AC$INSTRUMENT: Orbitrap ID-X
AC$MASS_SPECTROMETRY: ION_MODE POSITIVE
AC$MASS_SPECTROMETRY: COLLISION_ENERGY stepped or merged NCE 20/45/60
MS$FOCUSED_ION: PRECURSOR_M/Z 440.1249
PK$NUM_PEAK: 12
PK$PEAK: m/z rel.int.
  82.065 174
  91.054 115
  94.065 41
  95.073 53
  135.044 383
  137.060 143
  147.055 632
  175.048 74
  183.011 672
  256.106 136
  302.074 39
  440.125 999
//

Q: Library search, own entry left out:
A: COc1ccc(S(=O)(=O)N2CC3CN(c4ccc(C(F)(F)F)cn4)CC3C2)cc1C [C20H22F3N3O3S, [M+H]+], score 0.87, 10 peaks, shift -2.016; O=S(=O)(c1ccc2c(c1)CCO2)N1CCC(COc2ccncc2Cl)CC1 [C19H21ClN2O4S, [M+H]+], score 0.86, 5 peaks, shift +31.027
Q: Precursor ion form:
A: [M+H]+
Q: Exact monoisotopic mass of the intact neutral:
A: 439.1177
Q: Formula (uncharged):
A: C20H20F3N3O3S
Q: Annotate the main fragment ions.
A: 256.106 C12H13F3N3+; 183.011 C8H7O3S+; 82.065 C5H8N+
Q: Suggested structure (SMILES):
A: O=S(=O)(c1ccc2c(c1)CCO2)N1CCC2CN(c3ccc(C(F)(F)F)cn3)CC21
